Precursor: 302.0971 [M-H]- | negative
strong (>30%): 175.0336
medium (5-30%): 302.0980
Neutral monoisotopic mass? 303.1041
Top-ranked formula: C15H17N3O2S
Any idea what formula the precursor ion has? C15H16N3O2S-
Formula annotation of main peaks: 175.0336 C9H7N2S-
functional_groups: urea, benzene ring, thiazole
SMILES: O=C(Nc1ncc(-c2ccccc2)s1)NC1CCOCC1
Which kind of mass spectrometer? Bruker timsTOF Pro 2
Collision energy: 20 eV
Collision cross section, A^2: 179.0
